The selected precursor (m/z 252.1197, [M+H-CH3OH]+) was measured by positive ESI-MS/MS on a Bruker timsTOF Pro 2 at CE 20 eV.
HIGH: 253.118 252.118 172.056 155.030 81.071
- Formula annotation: C15H19F2NO2
- Which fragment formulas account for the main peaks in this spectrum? 172.056 C11H7FN+; 155.030 C8H5F2O+; 81.071 C6H9+
- what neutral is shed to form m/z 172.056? C3H9FO
- What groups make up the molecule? amide; methoxy; benzene ring; aryl fluoride
- Which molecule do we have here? 2,5-difluoro-N-(4-methoxycyclohexyl)-4-methylbenzamide
- Putative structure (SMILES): COC1CCC(NC(=O)c2cc(F)c(C)cc2F)CC1
